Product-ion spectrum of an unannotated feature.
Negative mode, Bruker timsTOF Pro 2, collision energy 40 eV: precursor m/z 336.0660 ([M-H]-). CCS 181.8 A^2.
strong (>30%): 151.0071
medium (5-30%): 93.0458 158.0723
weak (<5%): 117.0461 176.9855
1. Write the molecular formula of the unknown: C17H12ClN5O
2. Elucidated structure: Cc1c(C(=O)Nc2ccc(Cl)c(C#N)c2)cnn1-c1ccccn1
3. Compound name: N-(4-chloro-3-cyanophenyl)-5-methyl-1-(pyridin-2-yl)-1H-pyrazole-4-carboxamide
